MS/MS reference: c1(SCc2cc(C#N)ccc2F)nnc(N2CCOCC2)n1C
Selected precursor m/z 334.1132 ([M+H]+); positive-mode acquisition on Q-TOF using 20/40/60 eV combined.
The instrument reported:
strong (>30%): 334.115 [C15H17FN5OS+]
medium (5-30%): 200.073 [C7H12N4OS+] 167.093 [C7H11N4O+] 155.039 143.047 142.044
weak (<5%): 171.035 170.062 169.055 134.041 [C8H5FN+]
Collision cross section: 173.4
